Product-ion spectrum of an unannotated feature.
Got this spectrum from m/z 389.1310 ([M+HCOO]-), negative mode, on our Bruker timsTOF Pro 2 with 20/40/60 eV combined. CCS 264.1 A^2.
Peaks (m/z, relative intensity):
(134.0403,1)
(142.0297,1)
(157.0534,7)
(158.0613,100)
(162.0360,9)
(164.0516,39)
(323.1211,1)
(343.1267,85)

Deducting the [M+HCOO]- adduct from the precursor gives 389.1310 - 44.9982 = 344.1328 Da.
Elemental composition C19H18F2N2O2 (-2.4 ppm, RDBE 11), picked from 71 formulas within 10 ppm.
Observed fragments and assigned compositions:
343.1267 C19H17F2N2O2-, loss of formic acid from the adduct (CH2O2)
164.0516 C9H7FNO-, loss of C11H12FNO3
162.0360 C9H5FNO-, loss of C11H14FNO3
158.0613 C10H8NO-, loss of C10H11F2NO3
157.0534 C10H7NO-, loss of C10H12F2NO3
Here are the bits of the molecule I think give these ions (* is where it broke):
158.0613 *C(C)c1ccc2c(c1)CC(=O)N2
With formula C19H18F2N2O2, the structure that explains the spectrum is CC(NC(=O)CCc1ccc(F)cc1F)c1ccc2c(c1)CC(=O)N2.
